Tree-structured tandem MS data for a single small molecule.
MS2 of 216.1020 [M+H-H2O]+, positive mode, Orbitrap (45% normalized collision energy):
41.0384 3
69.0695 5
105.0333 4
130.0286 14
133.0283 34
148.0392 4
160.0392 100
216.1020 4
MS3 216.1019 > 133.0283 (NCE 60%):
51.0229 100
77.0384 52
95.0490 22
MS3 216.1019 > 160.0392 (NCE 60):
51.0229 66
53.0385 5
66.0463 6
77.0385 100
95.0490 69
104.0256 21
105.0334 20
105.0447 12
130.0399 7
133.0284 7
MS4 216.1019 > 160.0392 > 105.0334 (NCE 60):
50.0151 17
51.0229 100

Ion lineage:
C13H14NO2+ -(C5H9N)-> C8H5O2+
C13H14NO2+ -(C4H8)-> C9H6NO2+ -(C2HNO)-> C7H5O+
Proposed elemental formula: C13H15NO3
Please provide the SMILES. O=C(O)c1ccccc1C(=O)N1CCCCC1
